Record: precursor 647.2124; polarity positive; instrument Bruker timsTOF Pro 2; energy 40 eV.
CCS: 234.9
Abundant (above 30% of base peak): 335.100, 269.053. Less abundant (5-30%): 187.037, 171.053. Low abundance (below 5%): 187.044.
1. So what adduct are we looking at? [2M+Na]+
2. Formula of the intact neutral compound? C17H16N2O4
3. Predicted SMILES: Cc1nc2cc(NC(=O)C3C4C=CC(C4)C3C(=O)O)ccc2o1
